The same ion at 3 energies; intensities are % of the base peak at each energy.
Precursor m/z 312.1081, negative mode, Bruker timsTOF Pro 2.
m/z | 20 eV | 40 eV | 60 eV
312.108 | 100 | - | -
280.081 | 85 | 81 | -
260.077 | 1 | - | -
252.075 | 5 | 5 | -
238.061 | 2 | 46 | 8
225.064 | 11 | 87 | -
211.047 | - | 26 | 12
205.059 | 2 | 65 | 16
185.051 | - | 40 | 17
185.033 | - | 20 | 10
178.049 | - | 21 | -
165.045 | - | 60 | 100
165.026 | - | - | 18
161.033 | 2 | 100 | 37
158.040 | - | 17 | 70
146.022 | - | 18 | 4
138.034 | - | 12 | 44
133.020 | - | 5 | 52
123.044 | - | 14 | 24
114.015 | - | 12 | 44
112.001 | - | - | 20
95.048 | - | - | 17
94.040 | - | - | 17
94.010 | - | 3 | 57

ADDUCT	[M-H]-
FRAGMENTS	280.081 C12H9F3N5-; 225.064 C11H8F3N2-; 205.059 C11H7F2N2-; 185.033 C8H4F3N2-; 165.026 C8H3F2N2-; 161.033 C6H4F3N2-; 146.022 C6H3F3N-; 133.020 C7H2FN2-
FORMULA	C13H14F3N5O
NAME	2-[(3S,4S)-3-methoxy-4-(1H-1,2,3-triazol-4-yl)pyrrolidin-1-yl]-5-(trifluoromethyl)pyridine
SMILES	COC1CN(c2ccc(C(F)(F)F)cn2)CC1c1c[nH]nn1
